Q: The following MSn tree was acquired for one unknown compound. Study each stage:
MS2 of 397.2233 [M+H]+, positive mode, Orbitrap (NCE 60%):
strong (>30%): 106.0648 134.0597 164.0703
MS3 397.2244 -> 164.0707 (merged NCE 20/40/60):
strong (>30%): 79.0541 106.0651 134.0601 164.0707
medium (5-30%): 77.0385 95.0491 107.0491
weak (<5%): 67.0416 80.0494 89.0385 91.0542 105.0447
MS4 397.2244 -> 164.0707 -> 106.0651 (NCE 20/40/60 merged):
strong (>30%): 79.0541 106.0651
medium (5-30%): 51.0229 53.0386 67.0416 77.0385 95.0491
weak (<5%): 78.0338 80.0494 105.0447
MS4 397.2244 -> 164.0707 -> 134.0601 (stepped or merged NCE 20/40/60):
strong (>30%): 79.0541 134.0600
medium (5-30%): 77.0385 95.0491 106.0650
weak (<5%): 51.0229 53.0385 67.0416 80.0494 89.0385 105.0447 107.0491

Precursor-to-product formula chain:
C22H29N4O3+ -(C13H19N3O)-> C9H10NO2+ -(C2H2O2)-> C7H8N+
C22H29N4O3+ -(C13H19N3O)-> C9H10NO2+ -(CH2O)-> C8H8NO+
Formula: C22H28N4O3
Deduced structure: Cc1ccc(NC(=O)NCC(c2ccc3c(c2)OCO3)N2CCN(C)CC2)cc1
